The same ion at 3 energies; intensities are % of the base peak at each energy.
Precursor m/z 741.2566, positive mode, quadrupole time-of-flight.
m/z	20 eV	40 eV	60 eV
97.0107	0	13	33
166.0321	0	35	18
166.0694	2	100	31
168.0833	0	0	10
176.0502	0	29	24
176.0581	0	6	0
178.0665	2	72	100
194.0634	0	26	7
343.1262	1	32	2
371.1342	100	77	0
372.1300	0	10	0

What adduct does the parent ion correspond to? [2M+H]+. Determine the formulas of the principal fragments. 371.1342 C19H20FN4OS+, 194.0634 C10H12NOS+, 166.0321 C8H8NOS+, 97.0107 C5H5S+. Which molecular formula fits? C19H19FN4OS. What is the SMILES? Cc1cc(F)ccc1-n1cc(C(=O)N2CCC(c3ccsc3)CC2)nn1.
